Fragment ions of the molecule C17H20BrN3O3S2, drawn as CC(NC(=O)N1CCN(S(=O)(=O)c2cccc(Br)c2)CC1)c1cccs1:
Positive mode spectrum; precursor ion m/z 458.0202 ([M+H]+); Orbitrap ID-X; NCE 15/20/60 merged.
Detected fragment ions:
Ion m/z	Relative [%]	annotation
374.0170	10	C13H17BrN3O3S+
304.9958	49	C10H14BrN2O2S+
218.9115	8	C6H4BrO2S+
182.9557	14
172.9600	21
111.0261	100	C6H7S+
86.0839	7	C4H10N2+
85.0760	15	C4H9N2+
